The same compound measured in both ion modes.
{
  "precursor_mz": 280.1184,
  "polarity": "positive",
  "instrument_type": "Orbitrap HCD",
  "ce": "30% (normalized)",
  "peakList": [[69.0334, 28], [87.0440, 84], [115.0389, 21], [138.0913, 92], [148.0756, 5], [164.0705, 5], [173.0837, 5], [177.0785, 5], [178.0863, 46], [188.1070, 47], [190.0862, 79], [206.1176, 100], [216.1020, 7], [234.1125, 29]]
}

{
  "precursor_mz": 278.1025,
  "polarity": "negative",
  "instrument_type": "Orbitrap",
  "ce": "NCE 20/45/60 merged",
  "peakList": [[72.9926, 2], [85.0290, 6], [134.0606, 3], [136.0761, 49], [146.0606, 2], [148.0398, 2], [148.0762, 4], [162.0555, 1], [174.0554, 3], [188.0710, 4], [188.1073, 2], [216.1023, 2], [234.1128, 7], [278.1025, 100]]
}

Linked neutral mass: 279.1111 from 280.1184 as [M+H]+; 279.1098 from 278.1025 as [M-H]-
Based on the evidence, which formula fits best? C14H17NO5. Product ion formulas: from the [M+H]+ precursor, 206.1176 C12H16NO2+; 190.0862 C11H12NO2+; 188.1070 C12H14NO+; 138.0913 C8H12NO+; 87.0440 C4H7O2+. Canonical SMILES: Cc1ccc(NC(=O)C2CCC(C(=O)O)O2)c(C)c1O.
